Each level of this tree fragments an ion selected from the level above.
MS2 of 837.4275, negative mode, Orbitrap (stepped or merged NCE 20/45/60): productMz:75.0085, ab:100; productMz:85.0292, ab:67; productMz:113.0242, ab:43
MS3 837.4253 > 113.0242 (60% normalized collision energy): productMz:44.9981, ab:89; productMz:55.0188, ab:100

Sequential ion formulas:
C43H65O16- -(C38H60O13)-> C5H5O3-
Which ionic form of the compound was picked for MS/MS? [M-H]-. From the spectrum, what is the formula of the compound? C43H66O16. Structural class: Lipids and lipid-like molecules > Prenol lipids > Terpene glycosides. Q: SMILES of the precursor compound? O=C(O)C1OC(OC2CCC3(C)C(CCC4(C)C3CC=C3C5CC(C)(C(=O)OC)CCC5(C(=O)OC5OC(CO)C(O)C(O)C5O)CCC34C)C2(C)C)C(O)C(O)C1O. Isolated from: Talinum fruticosum, Chenopodium quinoa.
